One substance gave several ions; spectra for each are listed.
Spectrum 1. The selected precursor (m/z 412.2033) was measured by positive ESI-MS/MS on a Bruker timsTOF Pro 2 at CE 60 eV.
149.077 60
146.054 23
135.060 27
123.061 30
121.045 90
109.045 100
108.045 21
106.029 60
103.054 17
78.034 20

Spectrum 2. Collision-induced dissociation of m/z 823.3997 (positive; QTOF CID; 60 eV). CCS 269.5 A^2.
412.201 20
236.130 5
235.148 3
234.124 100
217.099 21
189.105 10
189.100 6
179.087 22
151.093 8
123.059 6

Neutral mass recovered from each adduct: 411.1960 from 412.2033 as [M+H]+, 411.1962 from 823.3997 as [2M+H]+.
Identify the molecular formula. C23H26FN3O3. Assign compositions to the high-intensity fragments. from the [2M+H]+ precursor, 234.124 C12H16N3O2+, 189.100 C11H13N2O+, 123.059 C8H8F+. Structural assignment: O=C(NC1(c2ccc(F)cc2)CCOCC1)C1CCN(C(=O)c2cccnc2)CC1.
